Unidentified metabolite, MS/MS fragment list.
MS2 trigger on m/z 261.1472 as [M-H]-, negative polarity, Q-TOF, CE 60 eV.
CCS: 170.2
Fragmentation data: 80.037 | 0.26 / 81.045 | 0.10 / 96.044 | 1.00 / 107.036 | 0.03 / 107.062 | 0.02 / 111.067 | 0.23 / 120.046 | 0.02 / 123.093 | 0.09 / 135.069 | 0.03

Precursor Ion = C12H17N6O-
Formula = C12H18N6O
Rdbe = 7
Smiles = Cc1nc(NC(=O)c2cc(CC(C)C)n[nH]2)n(C)n1
